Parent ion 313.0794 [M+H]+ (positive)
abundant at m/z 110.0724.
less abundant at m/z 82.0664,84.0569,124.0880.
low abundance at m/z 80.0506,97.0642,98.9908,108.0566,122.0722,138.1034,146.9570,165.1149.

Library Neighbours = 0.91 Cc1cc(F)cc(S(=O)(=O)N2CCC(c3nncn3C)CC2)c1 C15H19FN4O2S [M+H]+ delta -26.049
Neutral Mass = 312.0715
Formula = C12H16N4O2S2
Fragments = 124.0880 C6H10N3+; 110.0724 C5H8N3+; 82.0664 C5H8N+
Name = 4-(4-methyl-4H-1,2,4-triazol-3-yl)-1-(thiophene-2-sulfonyl)piperidine
Smiles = Cn1cnnc1C1CCN(S(=O)(=O)c2cccs2)CC1
Instrument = Bruker timsTOF Pro 2
Collision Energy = 60 eV
Ccs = 165.3
